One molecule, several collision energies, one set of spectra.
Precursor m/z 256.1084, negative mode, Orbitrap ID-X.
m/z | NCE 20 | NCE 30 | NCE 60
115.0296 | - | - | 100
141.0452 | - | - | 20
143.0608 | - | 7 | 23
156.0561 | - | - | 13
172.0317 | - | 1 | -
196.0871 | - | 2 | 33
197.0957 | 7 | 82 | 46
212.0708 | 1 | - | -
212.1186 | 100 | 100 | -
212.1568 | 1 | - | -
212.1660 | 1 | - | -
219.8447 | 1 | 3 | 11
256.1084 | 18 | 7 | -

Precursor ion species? [M-H]-. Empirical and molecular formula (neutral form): C14H15N3O2. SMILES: Cn1nc(C2CC2)c2c(C(=O)O)cc(C3CC3)nc21. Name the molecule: 3,6-Dicyclopropyl-1-methyl-1H-pyrazolo[3,4-b]pyridine-4-carboxylic acid.
